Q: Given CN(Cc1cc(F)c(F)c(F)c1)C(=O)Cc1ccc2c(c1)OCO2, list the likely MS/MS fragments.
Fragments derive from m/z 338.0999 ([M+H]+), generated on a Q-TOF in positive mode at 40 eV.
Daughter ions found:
Peak: 77.039, Intensity: 2 | Peak: 125.021, Intensity: 2 | Peak: 135.045, Intensity: 62 | Peak: 145.027, Intensity: 100 | Peak: 279.064, Intensity: 2
